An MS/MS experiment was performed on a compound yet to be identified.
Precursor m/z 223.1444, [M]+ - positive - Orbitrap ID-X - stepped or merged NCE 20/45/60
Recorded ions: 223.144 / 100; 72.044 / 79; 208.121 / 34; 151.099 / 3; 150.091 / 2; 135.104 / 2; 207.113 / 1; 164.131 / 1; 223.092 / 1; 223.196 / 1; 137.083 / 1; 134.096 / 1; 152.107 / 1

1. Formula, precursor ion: C12H19N2O2+
2. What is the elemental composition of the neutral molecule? C12H19N2O2+
3. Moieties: quaternary ammonium; carbamate; benzene ring
4. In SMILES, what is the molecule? CN(C)C(=O)Oc1cccc([N+](C)(C)C)c1
5. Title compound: Neostigmine
